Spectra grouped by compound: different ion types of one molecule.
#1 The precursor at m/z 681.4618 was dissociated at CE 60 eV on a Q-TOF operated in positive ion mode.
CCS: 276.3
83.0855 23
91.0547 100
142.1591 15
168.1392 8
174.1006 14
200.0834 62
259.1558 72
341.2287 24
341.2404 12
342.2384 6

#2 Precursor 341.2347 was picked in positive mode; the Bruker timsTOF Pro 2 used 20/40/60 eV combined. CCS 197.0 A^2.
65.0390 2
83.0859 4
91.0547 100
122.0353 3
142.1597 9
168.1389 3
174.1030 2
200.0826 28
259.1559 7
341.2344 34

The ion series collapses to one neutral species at 340.2273 from 681.4618 as [2M+H]+; 340.2274 from 341.2347 as [M+H]+.
1. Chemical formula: C20H28N4O
2. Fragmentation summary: from the [2M+H]+ precursor, 259.1558 C14H19N4O+; 200.0834 C11H10N3O+; 142.1591 C9H20N+; 91.0547 C7H7+; 83.0855 C6H11+
3. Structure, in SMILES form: CCCN(C(=O)Nc1cnn(Cc2ccccc2)c1)C1CCCCC1
